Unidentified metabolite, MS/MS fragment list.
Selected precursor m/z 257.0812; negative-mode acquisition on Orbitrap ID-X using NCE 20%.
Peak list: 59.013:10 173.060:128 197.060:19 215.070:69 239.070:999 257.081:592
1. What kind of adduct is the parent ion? [M-H]-
2. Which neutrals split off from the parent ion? H2O (water) to 239.070
3. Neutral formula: C15H14O4
4. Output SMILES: CC(=O)c1c(O)cc2cccc3c2c1CC(C)(O)O3
5. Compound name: Beijinchrome D
6. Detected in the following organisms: Nocardia beijingensis
